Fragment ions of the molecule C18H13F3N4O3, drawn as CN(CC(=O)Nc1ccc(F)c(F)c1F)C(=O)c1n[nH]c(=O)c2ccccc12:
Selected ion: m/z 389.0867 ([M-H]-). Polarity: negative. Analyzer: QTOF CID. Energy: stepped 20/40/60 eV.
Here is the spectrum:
- Major (30-100%): 154.0114,389.0873
- Moderate (5-30%): 145.0414,146.0228,199.0367,214.0596,312.0606,369.0829
